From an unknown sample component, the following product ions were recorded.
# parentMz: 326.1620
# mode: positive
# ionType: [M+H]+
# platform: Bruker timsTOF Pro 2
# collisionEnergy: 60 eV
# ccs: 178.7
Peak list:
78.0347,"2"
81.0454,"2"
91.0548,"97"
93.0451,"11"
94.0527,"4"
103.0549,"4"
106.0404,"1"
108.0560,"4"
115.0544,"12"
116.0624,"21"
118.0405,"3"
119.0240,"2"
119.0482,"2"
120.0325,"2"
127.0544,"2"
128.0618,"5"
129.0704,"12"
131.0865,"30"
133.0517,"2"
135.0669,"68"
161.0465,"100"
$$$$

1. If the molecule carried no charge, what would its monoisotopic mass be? 325.1539
2. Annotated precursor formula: C17H20N5O2+
3. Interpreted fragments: 161.0465 C7H5N4O+; 135.0669 C6H7N4+; 91.0548 C7H7+
4. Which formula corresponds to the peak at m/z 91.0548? C7H7+
5. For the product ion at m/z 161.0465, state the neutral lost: C10H15NO
6. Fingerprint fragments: 91.0548 = benzyl/tropylium
7. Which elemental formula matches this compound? C17H19N5O2
8. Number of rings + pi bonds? 11
9. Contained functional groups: alcohol, urea, benzene ring, pyridine
10. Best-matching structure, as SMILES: O=C(Nc1nc2ccccn2n1)NC(CCCO)c1ccccc1
